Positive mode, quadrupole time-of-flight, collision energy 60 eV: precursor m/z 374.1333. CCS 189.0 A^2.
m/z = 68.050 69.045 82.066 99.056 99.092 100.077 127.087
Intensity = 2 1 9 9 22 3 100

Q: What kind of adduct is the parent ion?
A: [M+H]+
Q: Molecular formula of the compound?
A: C16H18F3N3O4
Q: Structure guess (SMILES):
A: CCN1CCN(CC(=O)Nc2cccc(OCC(F)(F)F)c2)C(=O)C1=O
